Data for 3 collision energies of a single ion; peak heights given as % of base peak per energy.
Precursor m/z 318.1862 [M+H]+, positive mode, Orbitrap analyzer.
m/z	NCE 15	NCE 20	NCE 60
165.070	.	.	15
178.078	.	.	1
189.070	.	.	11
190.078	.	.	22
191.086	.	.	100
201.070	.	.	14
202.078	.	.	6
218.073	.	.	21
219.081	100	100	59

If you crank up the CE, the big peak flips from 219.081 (C16H11O+) to 191.086 (C15H11+).
formula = C22H23NO
class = Indanes / Indanones
smiles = O=C1C(=Cc2ccccc2)C(NC2CCCCC2)c2ccccc21
name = (E/Z)-BCI
